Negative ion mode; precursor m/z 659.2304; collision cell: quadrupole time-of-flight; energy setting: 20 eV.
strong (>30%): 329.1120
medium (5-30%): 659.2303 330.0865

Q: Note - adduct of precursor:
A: [2M-H]-
Q: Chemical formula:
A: C15H17F3N2O3
Q: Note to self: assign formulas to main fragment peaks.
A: 329.1120 C15H16F3N2O3-
